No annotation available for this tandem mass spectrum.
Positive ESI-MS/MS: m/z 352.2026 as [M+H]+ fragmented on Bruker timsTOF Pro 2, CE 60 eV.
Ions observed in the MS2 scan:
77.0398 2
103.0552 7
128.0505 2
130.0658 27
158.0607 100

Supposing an [M+H]+ ion, M works out to 352.2026 - 1.0073 = 351.1953 Da.
Taking C21H25N3O2 from the 33 candidates at 10 ppm (+1.8 ppm error, RDBE 11).
Fragments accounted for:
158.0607 C10H8NO+, loss of C11H18N2O
130.0658 C9H8N+, loss of C12H18N2O2; indolylmethyl (quinolinium)
Match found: C21H25N3O2 / Cc1ccc(C(CNC(=O)c2cn(C)c3ccccc23)N2CCCC2)o1
